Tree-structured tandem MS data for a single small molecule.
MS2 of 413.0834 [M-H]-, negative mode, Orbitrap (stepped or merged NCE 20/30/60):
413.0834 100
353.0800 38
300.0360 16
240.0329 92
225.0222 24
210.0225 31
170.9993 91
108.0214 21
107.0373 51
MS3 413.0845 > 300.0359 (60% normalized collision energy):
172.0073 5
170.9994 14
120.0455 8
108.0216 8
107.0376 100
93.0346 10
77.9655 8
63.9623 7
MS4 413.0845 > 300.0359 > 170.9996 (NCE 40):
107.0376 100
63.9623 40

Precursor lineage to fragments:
C17H21N2O6S2- -(C5H7NO2)-> C12H14NO4S2- -(C6H9OS)-> C6H5NO3S-
formula	C17H22N2O6S2
smiles	CC1(C)SCCN(S(=O)(=O)c2ccc(OCC#CCO)cc2)C1C(=O)NO
name	Apratastat
